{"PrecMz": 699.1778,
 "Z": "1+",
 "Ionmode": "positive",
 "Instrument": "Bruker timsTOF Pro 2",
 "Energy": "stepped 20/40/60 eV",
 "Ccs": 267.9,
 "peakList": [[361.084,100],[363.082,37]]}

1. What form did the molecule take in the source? [2M+Na]+
2. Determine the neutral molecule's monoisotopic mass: 338.0946
3. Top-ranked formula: C15H16ClFN4O2
